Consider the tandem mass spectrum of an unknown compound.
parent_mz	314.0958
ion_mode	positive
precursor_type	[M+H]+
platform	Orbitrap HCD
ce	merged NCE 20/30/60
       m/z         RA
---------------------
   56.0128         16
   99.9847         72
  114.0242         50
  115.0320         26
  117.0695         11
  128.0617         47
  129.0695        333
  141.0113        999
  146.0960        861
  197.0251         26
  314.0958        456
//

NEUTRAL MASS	313.0885
PRECURSOR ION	C16H16N3O2S+
FRAGMENTS	146.0960 C10H12N+; 141.0113 C5H5N2OS+; 129.0695 C10H9+
FORMULA	C16H15N3O2S
RDBE	11
GROUPS	imide; urea; benzene ring; pyrrolidine
SMILES	C1CC2C(=O)N(c3cc(C)ns3)C(=O)N2C1c1ccccc1
NAME	(5S,7aS)-2-(3-methyl-1,2-thiazol-5-yl)-5-phenyl-hexahydro-1H-pyrrolo[1,2-c]imidazole-1,3-dione
